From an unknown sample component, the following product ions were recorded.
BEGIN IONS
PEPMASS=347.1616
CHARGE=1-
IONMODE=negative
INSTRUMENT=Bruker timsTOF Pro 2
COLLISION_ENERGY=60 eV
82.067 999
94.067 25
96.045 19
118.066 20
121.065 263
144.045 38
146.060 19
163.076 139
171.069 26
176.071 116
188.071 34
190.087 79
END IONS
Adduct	[M-H]-
Formula	C18H24N2O5
Smiles	COCc1ccc(C(=O)N2CCN(C3(C(=O)O)CCOC3)CC2)cc1
Name	3-{4-[4-(methoxymethyl)benzoyl]piperazin-1-yl}oxolane-3-carboxylic acid
